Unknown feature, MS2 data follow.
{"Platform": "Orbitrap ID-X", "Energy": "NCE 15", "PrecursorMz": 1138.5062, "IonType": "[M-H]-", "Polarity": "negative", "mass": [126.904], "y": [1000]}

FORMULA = C20H14I6N2O6
NAME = Iodipamide
SMILES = O=C(CCCCC(=O)Nc1c(I)cc(I)c(C(=O)O)c1I)Nc1c(I)cc(I)c(C(=O)O)c1I
